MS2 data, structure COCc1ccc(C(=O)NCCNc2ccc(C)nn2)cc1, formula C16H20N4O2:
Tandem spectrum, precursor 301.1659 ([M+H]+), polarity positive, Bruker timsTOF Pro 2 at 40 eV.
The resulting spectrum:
Tall, 30-100%: 89.0387 / 149.0604 / 192.1027 | Medium, 5-30%: 110.0717 / 121.0653 / 136.0876 / 161.0839 | Short, 0-5%: 118.0422
Collision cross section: 178.0
